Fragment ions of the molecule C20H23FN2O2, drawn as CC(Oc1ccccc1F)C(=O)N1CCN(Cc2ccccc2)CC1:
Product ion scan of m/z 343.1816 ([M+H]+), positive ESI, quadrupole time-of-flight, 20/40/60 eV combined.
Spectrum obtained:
strong (>30%): 91.055 [C7H7+] 343.182 [C20H24FN2O2+]
medium (5-30%): 133.089 [C9H11N+] 139.056 [C8H8FO+] 132.081 [C9H10N+]
weak (<5%): 120.081 [C8H10N+] 140.095 [C7H12N2O+] 109.045 [C7H6F+] 233.095 251.119 [C13H16FN2O2+] 177.139 [C11H17N2+] 95.030 [C6H4F+]
Collision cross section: 181.9
